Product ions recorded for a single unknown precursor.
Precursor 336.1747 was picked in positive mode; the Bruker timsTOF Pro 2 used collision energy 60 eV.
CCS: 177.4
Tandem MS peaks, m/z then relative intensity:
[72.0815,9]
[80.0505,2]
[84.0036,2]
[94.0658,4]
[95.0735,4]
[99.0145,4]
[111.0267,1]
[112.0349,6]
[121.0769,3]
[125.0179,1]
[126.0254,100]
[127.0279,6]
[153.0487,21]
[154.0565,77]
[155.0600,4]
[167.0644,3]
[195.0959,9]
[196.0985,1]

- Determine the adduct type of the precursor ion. [M+H]+
- Molecular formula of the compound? C17H25N3O2S
- Candidate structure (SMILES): C=CCN(C(=O)C(NC(C)=O)C(C)C)c1nc2c(s1)CCCC2
- Name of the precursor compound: 2-acetamido-3-methyl-N-(prop-2-en-1-yl)-N-(4,5,6,7-tetrahydro-1,3-benzothiazol-2-yl)butanamide
